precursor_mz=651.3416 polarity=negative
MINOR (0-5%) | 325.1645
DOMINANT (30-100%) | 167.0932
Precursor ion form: [2M-H]-. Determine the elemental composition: C18H22N4O2. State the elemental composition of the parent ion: C36H43N8O4-. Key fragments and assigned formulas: 167.0932 C7H11N4O-. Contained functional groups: amide, benzene ring, piperidine. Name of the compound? 5-{1-[2-(3-cyclopropylphenyl)acetyl]piperidin-3-yl}-2,3-dihydro-1H-1,2,4-triazol-3-one. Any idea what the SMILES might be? C1(c2cccc(CC(=O)N3CCCC(c4nc(=O)[nH][nH]4)C3)c2)CC1. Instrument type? Bruker timsTOF Pro 2. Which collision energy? 60 eV. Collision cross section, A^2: 254.1.
